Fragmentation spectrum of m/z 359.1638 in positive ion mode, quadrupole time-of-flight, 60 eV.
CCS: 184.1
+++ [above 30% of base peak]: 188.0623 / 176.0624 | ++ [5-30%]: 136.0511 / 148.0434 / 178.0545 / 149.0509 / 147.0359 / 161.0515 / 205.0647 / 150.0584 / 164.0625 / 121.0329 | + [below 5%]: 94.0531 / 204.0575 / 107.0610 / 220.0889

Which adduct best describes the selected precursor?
[M+H]+
Monoisotopic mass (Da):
358.1554
Assign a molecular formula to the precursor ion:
C17H20FN6O2+
Note: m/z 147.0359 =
C8H4FN2+
MolecularFormula:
C17H19FN6O2
Equivalents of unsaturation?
11
What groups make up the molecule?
methoxy, aniline nitrogen, benzene ring, pyrrolidine, pyrimidine, aryl fluoride
Structure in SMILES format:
CCn1c(C2CC(OC)CN2c2ncnc3ccc(F)cc23)n[nH]c1=O
